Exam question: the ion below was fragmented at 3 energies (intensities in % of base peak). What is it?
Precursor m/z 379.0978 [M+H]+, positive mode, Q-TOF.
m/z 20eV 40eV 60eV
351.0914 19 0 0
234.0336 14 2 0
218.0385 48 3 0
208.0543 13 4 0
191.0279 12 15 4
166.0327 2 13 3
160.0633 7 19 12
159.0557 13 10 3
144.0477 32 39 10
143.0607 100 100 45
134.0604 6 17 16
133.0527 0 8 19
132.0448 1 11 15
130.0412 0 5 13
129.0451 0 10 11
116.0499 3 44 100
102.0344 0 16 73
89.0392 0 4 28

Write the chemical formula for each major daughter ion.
218.0385 C10H8N3OS+, 208.0543 C9H10N3OS+, 191.0279 C9H7N2OS+, 129.0451 C8H5N2+, 102.0344 C7H4N+, 89.0392 C7H5+
What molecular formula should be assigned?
C18H14N6O2S
Proposed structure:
COc1cccc(-c2nsc(NC(=O)c3ccccc3-n3ccnn3)n2)c1
